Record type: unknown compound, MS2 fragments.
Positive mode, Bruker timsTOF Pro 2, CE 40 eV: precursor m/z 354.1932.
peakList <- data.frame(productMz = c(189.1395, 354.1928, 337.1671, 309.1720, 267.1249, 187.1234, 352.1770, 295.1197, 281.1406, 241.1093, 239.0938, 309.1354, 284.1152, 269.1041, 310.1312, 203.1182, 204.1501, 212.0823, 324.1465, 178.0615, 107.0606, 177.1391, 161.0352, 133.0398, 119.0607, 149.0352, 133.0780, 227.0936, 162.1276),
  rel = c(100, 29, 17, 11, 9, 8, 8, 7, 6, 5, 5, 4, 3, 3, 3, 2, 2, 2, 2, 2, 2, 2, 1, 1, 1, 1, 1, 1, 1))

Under [M+H]+, neutral M equals 354.1932 - 1.0073 = 353.1859 Da.
Got 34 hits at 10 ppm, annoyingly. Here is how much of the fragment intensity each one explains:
C11H25ClFN9O +1.3 ppm, 96%
C10H25FN9O2P +1.8 ppm, 97%
C19H23N5O2 +2.1 ppm, 99%
C14H24ClN9 +4.5 ppm, 94%
Candidate C19H23N5O2 preferred (+2.1 ppm, RDBE 11); candidates such as C10H25FN9O2P achieve the same coverage only with more heteroatom kinds.
Fragment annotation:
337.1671 C19H21N4O2+, loss of ammonia (H3N)
309.1720 C18H21N4O+, loss of formamide (or NH3 + CO) (CH3NO)
295.1197 C16H15N4O2+, loss of C3H9N
281.1406 C16H17N4O+, loss of C3H7NO
267.1249 C15H15N4O+, loss of C4H9NO
241.1093 C13H13N4O+, loss of C6H11NO
239.0938 C13H11N4O+, loss of C6H13NO
189.1395 C12H17N2+, loss of C7H7N3O2
187.1234 C12H15N2+, loss of C7H9N3O2
Parts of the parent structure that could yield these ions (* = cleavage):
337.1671 *C(=O)c1ccc(C(=O)NCc2ccc(N3CCC(C)CC3)nc2)cn1
309.1720 *c1ccc(C(=O)NCc2ccc(N3CCC(C)CC3)nc2)cn1
189.1395 *Cc1ccc(N2CCC(C)CC2)nc1
187.1234 *Cc1ccc(N2CCC(C)CC2)nc1
So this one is N5-{[6-(4-methylpiperidin-1-yl)pyridin-3-yl]methyl}pyridine-2,5-dicarboxamide, C19H23N5O2, with SMILES CC1CCN(c2ccc(CNC(=O)c3ccc(C(N)=O)nc3)cn2)CC1.
